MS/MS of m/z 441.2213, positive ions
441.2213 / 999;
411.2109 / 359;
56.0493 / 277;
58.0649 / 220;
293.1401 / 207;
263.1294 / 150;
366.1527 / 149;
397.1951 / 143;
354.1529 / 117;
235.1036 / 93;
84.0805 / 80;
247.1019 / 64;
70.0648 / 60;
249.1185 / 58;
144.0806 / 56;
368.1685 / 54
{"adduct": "[M+H]+", "neutral_mass": "440.2136", "formula": "C23H26F2N6O", "precursor_ion": "C23H27F2N6O+", "diagnostic_ions": "84.0805 = tetrahydropyridinium (piperidine type), 70.0648 = pyrrolinium (proline/pyrrolidine immonium)", "class": "Amines", "smiles": "N#Cc1ccnc(Nc2cc(C3CCN(C4COC4)CC3)cc(N3CCC(F)(F)C3)n2)c1", "instrument": "Orbitrap ID-X", "collision_energy": "stepped or merged NCE 20/45/60"}
